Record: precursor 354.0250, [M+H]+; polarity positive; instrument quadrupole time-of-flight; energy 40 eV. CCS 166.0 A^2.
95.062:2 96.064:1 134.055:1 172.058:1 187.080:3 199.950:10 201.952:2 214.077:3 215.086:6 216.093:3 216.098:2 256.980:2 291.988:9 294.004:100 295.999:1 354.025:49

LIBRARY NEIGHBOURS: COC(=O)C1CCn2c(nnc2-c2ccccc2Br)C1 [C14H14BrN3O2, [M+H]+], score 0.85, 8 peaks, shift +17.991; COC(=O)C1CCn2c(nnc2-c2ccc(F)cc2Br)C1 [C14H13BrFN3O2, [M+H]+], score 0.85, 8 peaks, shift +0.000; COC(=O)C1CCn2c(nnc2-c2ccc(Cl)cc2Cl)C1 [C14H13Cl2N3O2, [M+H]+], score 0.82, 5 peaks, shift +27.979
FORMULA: C14H13BrFN3O2
FRAGMENTS: 294.004 C12H10BrFN3+; 291.988 C12H8BrFN3+; 216.093 C12H11FN3+
SMILES: COC(=O)C1CCn2c(nnc2-c2cc(F)ccc2Br)C1
